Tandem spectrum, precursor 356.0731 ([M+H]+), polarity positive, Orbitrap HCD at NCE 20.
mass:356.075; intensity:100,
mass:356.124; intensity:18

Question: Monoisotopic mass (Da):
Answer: 355.0658
Question: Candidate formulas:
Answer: C17H14ClN5S (-0.1 ppm), C16H12F3NO5 (-2.6 ppm), C20H7F2N5 (-3.2 ppm); 57 CHNOPSFCl formulas within 5 ppm
Question: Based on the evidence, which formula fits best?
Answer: C17H14ClN5S
